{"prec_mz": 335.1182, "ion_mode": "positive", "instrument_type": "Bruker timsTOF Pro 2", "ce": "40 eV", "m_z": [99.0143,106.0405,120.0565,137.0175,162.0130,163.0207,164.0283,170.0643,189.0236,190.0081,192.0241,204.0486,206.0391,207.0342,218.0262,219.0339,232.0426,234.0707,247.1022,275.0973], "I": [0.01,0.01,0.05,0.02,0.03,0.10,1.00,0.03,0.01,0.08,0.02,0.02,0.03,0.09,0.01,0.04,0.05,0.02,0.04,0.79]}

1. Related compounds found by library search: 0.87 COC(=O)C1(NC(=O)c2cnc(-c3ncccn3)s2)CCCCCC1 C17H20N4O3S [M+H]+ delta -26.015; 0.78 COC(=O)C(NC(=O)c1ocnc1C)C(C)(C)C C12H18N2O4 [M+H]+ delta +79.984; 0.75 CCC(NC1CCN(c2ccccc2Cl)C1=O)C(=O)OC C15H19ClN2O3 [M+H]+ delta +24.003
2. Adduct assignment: [M+H]+
3. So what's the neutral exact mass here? 334.1100
4. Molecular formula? C15H18N4O3S
5. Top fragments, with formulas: 275.0973 C13H15N4OS+, 219.0339 C9H7N4OS+, 207.0342 C8H7N4OS+, 190.0081 C8H4N3OS+, 164.0283 C7H6N3S+
6. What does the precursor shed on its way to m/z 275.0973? C2H4O2
7. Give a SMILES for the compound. c1(-c2ncccn2)ncc(C(=O)NC(C(=O)OC)C(C)(C)C)s1
